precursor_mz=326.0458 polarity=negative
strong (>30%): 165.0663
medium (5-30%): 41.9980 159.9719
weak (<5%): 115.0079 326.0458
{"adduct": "[M-H]-", "formula": "C14H15Cl2N3O2", "diagnostic_ions": "41.9980 = cyanate", "smiles": "Cn1cccc1C(O)CNC(=O)Nc1ccc(Cl)c(Cl)c1", "instrument": "Orbitrap ID-X", "collision_energy": "NCE 15/20/60 merged"}
